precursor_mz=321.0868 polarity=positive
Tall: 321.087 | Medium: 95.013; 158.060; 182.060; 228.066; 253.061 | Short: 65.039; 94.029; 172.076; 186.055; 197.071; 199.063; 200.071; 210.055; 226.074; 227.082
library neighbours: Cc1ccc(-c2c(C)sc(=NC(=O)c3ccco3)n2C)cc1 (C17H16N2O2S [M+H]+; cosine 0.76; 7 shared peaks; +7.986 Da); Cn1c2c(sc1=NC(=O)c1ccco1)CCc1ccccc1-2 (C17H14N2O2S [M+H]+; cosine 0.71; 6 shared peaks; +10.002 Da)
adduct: [M+H]+
neutral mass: 320.0797
formula: C18H12N2O4
fragments: 253.061 C14H9N2O3+; 226.074 C13H10N2O2+; 186.055 C11H8NO2+; 182.060 C12H8NO+; 158.060 C10H8NO+; 95.013 C5H3O2+
groups: amide; phenol; benzene ring; furan
smiles: O=C(Nc1ccc(-c2nc3ccccc3o2)c(O)c1)c1ccco1
instrument: Orbitrap ID-X
collision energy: stepped or merged NCE 20/60
